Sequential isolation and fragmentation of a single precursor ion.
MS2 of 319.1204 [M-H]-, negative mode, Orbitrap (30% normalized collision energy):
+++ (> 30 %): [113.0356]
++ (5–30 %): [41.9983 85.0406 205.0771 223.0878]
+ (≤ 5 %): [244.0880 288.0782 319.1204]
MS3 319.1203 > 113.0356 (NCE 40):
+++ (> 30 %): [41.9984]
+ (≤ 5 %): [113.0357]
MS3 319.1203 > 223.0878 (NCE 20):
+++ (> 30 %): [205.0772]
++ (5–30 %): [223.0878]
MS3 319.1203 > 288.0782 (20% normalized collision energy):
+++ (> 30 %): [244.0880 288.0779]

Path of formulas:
C18H15N4O2- -(C14H10N2)-> C4H5N2O2-
C18H15N4O2- -(CH5N)-> C17H10N3O2-
Question: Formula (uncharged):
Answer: C18H16N4O2
Question: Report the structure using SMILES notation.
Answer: CNC(=O)CNC(=O)c1cc(-c2ccccn2)nc2ccccc12
